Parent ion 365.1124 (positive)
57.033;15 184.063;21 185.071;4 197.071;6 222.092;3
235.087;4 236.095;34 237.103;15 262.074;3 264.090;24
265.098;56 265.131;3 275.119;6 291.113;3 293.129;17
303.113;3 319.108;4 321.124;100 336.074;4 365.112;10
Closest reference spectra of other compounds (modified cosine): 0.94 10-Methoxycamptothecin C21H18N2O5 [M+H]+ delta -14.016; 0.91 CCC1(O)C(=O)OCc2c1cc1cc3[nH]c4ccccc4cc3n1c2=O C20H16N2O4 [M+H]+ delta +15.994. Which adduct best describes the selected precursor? [M+H]+. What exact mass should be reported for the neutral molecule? 364.1059. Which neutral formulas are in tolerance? C20H16N2O5 (-2.2 ppm), C14H27Cl2FO3S (+2.5 ppm), C13H22ClN4O4P (-4.4 ppm), C21H20N2S2 (-4.6 ppm); 66 CHNOPSFCl formulas within 5 ppm. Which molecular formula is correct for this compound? C20H16N2O5. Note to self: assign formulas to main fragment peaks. 321.124 C19H17N2O3+, 265.098 C16H13N2O2+, 236.095 C15H12N2O+. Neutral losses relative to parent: CO2 (carbon dioxide) to 321.124. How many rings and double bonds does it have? 14. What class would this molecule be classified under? Alkaloids and derivatives / Camptothecins. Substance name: 10-Hydroxycamptothecin. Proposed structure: CCC1(O)C(=O)OCc2c1cc1n(c2=O)Cc2cc3c(O)cccc3nc2-1. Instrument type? Orbitrap ID-X. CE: NCE 45%.
